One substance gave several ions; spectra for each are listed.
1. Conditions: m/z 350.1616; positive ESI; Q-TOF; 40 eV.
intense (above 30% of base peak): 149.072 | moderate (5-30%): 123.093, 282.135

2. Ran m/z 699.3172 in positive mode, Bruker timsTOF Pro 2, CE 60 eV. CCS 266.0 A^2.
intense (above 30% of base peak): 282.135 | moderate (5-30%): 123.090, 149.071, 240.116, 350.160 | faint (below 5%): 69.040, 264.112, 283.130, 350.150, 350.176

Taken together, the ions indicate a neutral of 349.1543 from 350.1616 as [M+H]+, 349.1550 from 699.3172 as [2M+H]+.
FORMULA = C19H19N5O2
FRAGMENTS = from the [M+H]+ precursor, 282.135 C15H16N5O+; 149.072 C8H9N2O+; 123.093 C7H11N2+
SMILES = c1(-c2noc(C3CC3)n2)cccc(NC(=O)c2cnn3c2CCCC3)c1
